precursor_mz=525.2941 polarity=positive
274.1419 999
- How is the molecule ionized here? [2M+Na]+
- Which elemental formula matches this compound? C14H21NO3
- Which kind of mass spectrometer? Bruker timsTOF Pro 2
- Energy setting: 20 eV
- CCS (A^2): 228.0
